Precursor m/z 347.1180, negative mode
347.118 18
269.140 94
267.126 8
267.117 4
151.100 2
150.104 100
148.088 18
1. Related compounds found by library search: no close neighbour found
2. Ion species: [M-H]-
3. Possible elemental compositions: C16H20N4O3S (-1.0 ppm), C18H21ClN2O3 (+3.5 ppm), C15H22ClF5O (-7.6 ppm), C12H21F4N2O3P (+7.7 ppm), C8H16F4N8O3 (-8.3 ppm); 89 CHNOPSFCl formulas within 10 ppm
4. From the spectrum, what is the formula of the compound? C16H20N4O3S
5. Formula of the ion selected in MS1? C16H19N4O3S-
6. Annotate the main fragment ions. 269.140 C15H17N4O-, 267.126 C15H15N4O-, 150.104 C8H12N3-, 148.088 C8H10N3-
7. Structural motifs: amide; aniline nitrogen; sulfonamide; benzene ring; piperidine; imidazole
8. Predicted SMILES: CS(=O)(=O)Nc1ccc(C(=O)N2CCCC(c3ncc[nH]3)C2)cc1
9. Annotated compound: N-{4-[3-(1H-imidazol-2-yl)piperidine-1-carbonyl]phenyl}methanesulfonamide
10. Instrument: Bruker timsTOF Pro 2
11. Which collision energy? 40 eV
12. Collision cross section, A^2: 197.2
